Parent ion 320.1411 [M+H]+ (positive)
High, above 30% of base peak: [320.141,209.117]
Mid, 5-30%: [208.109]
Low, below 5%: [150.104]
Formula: C16H18FN3O3
Groups: ester; methoxy; benzene ring; aryl fluoride
Smiles: COC(=O)C1CCn2c(nnc2C(C)Oc2ccccc2F)C1
Instrument: Bruker timsTOF Pro 2
Collision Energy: 20 eV
Ccs: 170.9
